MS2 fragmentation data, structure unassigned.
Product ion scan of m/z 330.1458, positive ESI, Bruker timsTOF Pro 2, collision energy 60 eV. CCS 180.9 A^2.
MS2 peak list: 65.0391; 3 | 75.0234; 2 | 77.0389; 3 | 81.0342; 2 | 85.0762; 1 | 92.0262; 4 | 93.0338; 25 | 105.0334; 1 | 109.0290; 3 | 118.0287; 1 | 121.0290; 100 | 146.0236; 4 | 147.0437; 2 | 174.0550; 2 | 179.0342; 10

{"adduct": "[M+H]+", "formula": "C17H19N3O4", "smiles": "O=C(O)COc1ccc(C(=O)NC2CCCC2n2cccn2)cc1"}
